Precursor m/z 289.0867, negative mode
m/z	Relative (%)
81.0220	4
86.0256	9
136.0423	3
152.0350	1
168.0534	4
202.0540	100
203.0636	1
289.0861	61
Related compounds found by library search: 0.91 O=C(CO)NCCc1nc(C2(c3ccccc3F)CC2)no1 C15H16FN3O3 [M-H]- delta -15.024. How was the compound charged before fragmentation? [M-H]-. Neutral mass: 290.0936. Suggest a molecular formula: C11H18N2O5S. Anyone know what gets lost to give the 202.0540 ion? C3H5NO2. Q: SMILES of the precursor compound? CC(C)(C)NS(=O)(=O)c1ccc(C(=O)NCCO)o1. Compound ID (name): 5-(tert-butylsulfamoyl)-N-(2-hydroxyethyl)furan-2-carboxamide. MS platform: Bruker timsTOF Pro 2. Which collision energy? 20 eV. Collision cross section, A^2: 168.2.
